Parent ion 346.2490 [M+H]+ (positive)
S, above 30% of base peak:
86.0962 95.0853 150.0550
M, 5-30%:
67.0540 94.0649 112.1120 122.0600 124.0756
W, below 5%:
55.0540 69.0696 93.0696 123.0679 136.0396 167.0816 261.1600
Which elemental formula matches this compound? C20H31N3O2
Parent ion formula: C20H32N3O2+
Write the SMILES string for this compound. COc1ccc(CC(=O)NCC2(N3CCCCC3)CCCCC2)nc1
Instrument: Orbitrap ID-X
Which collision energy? NCE 60%
